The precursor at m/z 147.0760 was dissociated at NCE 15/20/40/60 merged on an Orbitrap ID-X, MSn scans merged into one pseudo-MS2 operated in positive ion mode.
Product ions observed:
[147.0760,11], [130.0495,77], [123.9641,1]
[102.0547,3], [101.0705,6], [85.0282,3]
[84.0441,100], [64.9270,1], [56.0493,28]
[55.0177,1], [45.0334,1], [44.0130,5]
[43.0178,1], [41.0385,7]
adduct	[M+H]+
fragments	130.0495 C5H8NO3+, 101.0705 C4H9N2O+, 85.0282 C4H5O2+, 84.0441 C4H6NO+, 56.0493 C3H6N+, 44.0130 CH2NO+, 41.0385 C3H5+
formula	C5H10N2O3
class	Amino acids, peptides, and analogues
name	glutamine
smiles	C(CC(N)=O)C(N)C(=O)O
reported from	Caenorhabditis elegans, Homo sapiens, Solanum lycopersicum and others
